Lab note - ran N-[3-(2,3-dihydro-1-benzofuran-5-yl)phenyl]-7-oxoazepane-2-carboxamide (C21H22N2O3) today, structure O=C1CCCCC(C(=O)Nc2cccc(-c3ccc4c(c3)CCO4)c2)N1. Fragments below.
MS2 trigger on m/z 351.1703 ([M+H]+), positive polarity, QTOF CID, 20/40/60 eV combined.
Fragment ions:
high [>30%]	112.076,212.108,351.171
mid [5-30%]	67.055,69.070,84.081,95.050,195.081
CCS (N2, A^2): 193.8
